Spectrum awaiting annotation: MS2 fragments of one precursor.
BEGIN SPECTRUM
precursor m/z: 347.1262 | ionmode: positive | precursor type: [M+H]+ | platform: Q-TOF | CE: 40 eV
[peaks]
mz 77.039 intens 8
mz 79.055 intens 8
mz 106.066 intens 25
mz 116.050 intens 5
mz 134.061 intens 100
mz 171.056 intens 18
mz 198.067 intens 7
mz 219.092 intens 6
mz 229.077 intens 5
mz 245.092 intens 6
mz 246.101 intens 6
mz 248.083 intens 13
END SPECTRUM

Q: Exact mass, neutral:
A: 346.1178
Q: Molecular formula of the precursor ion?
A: C18H15N6O2+
Q: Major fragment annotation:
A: 134.061 C8H8NO+, 116.050 C8H6N+, 106.066 C7H8N+, 79.055 C6H7+, 77.039 C6H5+
Q: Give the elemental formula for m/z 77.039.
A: C6H5+
Q: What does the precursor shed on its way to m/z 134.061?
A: C10H7N5O
Q: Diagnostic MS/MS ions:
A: 77.039 = phenyl
Q: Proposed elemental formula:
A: C18H14N6O2
Q: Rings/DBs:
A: 15
Q: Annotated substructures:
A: amide; benzene ring; pyrazole
Q: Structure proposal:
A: NC(=O)c1cccc(Cn2nnc3c(cnn3-c3ccccc3)c2=O)c1
